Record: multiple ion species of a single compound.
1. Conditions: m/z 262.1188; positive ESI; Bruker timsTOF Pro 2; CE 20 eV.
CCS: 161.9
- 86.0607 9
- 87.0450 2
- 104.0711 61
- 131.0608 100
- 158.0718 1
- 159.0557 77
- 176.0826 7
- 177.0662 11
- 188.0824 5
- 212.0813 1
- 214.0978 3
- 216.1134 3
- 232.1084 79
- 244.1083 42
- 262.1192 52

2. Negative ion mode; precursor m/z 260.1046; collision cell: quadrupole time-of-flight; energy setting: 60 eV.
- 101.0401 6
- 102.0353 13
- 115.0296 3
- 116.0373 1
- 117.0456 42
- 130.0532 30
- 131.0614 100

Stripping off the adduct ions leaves 261.1115 from 262.1188 as [M+H]+; 261.1119 from 260.1046 as [M-H]-.
{"formula": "C13H15N3O3", "fragments": "from the [M+H]+ precursor, 244.1083 C13H14N3O2+, 232.1084 C12H14N3O2+, 159.0557 C9H7N2O+, 131.0608 C8H7N2+, 104.0711 C4H10NO2+", "name": "N-[(1,3-dioxolan-4-yl)methyl]-2-(1H-indazol-3-yl)acetamide", "smiles": "n1[nH]c2ccccc2c1CC(=O)NCC1COCO1"}
